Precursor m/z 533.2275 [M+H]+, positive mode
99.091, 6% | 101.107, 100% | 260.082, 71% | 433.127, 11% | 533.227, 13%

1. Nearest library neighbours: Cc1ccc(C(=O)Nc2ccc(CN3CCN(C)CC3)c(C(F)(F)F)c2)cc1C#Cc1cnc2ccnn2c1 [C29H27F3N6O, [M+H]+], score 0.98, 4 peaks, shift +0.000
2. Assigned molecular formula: C29H27F3N6O
3. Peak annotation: 433.127 C24H16F3N4O+, 260.082 C16H10N3O+, 101.107 C5H13N2+
4. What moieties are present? amide, tertiary amine, benzene ring, piperazine, imidazole, trifluoromethyl, alkyne
5. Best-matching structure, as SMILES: Cc1ccc(C(=O)Nc2ccc(CN3CCN(C)CC3)c(C(F)(F)F)c2)cc1C#Cc1cnc2cccnn12
6. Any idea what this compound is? Ponatinib
7. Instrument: Orbitrap ID-X
8. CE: 20% (normalized)
